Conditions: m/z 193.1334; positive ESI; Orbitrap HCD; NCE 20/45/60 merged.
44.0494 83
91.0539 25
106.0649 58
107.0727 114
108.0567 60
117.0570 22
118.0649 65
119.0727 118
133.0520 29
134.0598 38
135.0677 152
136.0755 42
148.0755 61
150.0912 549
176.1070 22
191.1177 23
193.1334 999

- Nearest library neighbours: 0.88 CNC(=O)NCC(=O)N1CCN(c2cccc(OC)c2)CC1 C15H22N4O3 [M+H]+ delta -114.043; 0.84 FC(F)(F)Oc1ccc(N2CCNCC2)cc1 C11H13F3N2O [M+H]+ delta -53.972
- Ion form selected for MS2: [M+H]+
- Exact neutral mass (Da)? 192.1263
- Which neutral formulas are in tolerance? C11H16N2O (-0.7 ppm)
- Chemical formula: C11H16N2O
- Peak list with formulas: 150.0912 C9H12NO+; 135.0677 C8H9NO+; 119.0727 C8H9N+; 107.0727 C7H9N+; 44.0494 C2H6N+
- Structure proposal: COc1cccc(N2CCNCC2)c1
- Putative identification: 1-(3-Methoxyphenyl)piperazine
